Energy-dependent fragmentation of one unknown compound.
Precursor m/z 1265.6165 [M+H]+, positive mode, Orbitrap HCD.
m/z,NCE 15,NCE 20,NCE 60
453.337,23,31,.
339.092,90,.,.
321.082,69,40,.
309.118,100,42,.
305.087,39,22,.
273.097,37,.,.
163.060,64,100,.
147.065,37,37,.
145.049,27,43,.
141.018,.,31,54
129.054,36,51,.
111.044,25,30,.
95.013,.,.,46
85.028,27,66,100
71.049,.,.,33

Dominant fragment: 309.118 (C12H21O9+) at low energy, 85.028 (C4H5O2+) at high energy.
Assigned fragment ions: 339.092 C12H19O11+; 321.082 C12H17O10+; 309.118 C12H21O9+; 305.087 C12H17O9+; 163.060 C6H11O5+; 147.065 C6H11O4+; 145.049 C6H9O4+; 141.018 C6H5O4+. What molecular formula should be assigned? C60H96O28. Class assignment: Terpene glycosides. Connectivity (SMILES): C1(O)C(CO)OC(OC2C(O)C(OC3C(C)OC(OC4CCC5(C)C(CCC6(C)C5CC=C5C7CC(C)(C)C(OC(C)=O)C(OC(=O)C(C)C)C7(CO)C(O)C(O)C56C)C4(C)C)C(O)C3O)OC(C(=O)O)C2O)C(OC2OC(CO)C(O)C(O)C2O)C1O.
